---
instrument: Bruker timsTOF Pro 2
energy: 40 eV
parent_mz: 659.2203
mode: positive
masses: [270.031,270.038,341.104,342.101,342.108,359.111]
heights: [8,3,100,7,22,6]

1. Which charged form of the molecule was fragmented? [2M+Na]+
2. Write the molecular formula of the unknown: C15H18N4O2S
3. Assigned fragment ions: 341.104 C15H18N4NaO2S+, 270.031 C11H9N3NaO2S+
4. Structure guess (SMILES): COc1cccc(Cc2nnc(NC(=O)NCC3CC3)s2)c1
